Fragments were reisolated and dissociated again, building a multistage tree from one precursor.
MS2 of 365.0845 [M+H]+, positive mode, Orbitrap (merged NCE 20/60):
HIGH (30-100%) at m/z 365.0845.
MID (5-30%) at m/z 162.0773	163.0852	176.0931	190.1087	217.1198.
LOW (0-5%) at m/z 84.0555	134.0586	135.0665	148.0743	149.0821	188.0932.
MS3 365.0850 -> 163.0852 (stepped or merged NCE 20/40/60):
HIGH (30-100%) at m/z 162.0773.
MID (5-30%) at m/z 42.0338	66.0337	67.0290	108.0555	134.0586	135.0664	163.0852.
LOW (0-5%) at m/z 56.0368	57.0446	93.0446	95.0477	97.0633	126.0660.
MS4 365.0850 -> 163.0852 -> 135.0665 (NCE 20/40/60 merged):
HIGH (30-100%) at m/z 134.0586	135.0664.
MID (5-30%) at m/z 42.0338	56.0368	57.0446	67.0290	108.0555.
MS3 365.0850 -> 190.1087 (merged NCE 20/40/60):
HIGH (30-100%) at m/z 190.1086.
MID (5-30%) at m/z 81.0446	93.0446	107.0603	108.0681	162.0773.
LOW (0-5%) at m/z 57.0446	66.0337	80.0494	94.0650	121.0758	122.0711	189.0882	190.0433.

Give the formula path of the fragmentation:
C14H17N6O2S2+ -(C7H8NO2S2)-> C7H9N5+ -(CH2N)-> C6H7N4+
C14H17N6O2S2+ -(C5H5NO2S2)-> C9H12N5+
Q: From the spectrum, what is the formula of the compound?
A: C14H16N6O2S2
Q: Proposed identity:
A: 1-{3-METHYL-[1,2,4]TRIAZOLO[4,3-B]PYRIDAZIN-7-YL}-4-(THIOPHENE-2-SULFONYL)PIPERAZINE
Q: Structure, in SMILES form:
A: Cc1nnc2cc(N3CCN(S(=O)(=O)c4cccs4)CC3)cnn12
